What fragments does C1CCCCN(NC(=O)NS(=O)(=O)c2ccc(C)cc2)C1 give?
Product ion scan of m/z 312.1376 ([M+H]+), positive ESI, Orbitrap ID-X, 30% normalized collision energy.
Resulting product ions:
(61.0394 9%)
(68.0492 21%)
(69.0570 4%)
(70.0649 4%)
(82.0648 10%)
(91.0540 9%)
(96.0804 5%)
(97.0884 29%)
(98.0962 28%)
(99.1040 10%)
(109.0646 19%)
(113.1072 12%)
(115.1228 100%)
(119.0602 13%)
(141.1022 42%)
(155.0160 28%)
(156.1130 3%)
(172.0428 4%)
(312.1386 4%)
